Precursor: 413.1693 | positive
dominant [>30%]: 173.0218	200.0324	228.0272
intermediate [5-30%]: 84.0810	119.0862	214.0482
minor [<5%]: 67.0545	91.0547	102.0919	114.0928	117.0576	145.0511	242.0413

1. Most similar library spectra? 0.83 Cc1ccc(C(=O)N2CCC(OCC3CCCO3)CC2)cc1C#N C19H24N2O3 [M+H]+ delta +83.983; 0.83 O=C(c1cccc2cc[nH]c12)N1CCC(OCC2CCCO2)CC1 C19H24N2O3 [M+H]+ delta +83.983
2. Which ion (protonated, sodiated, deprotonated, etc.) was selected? [M+H]+
3. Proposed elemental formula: C20H23F3N2O4
4. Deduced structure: C1CN(C(=O)c2cc3ccc(OC(F)(F)F)cc3[nH]2)CCC1OC1CCOCC1
5. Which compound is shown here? 2-[4-(oxan-4-yloxy)piperidine-1-carbonyl]-6-(trifluoromethoxy)-1H-indole
6. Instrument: Bruker timsTOF Pro 2
7. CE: 60 eV
8. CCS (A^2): 199.8
